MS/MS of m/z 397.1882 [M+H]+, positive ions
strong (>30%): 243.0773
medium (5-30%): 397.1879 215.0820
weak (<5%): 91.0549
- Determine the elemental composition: C21H24N4O4
- SMILES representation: c1cccc(Cn2ccc(=O)n(CC(=O)N3CCN(C(=O)C4CC4)CC3)c2=O)c1
- MS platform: Bruker timsTOF Pro 2
- Which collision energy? 20 eV
- CCS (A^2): 191.7
